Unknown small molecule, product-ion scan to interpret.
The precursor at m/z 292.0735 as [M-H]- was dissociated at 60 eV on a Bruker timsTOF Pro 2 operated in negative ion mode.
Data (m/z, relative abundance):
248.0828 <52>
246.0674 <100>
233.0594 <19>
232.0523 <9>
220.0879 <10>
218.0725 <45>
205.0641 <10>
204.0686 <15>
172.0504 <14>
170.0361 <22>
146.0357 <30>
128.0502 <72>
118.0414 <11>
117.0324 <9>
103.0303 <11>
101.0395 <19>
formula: C16H11N3O3
smiles: O=c1[nH]c(C=Cc2ccc(C(=O)O)cc2)nc2cnccc12
